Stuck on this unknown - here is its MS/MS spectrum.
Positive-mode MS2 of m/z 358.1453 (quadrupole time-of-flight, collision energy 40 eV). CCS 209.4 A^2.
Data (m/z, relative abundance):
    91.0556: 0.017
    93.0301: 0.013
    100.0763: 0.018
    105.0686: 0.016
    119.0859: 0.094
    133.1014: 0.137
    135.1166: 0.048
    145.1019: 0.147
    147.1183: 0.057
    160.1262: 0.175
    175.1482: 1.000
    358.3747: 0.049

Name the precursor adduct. [M+Na]+
Give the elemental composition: C18H25NO3S
Please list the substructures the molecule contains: benzene ring
Which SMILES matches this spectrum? Cc1cc(CS(=O)(=O)Cc2c(C)cc(C(C)(C)C)cc2C)no1
Common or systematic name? 3-{[(4-tert-butyl-2,6-dimethylphenyl)methanesulfonyl]methyl}-5-methyl-1,2-oxazole
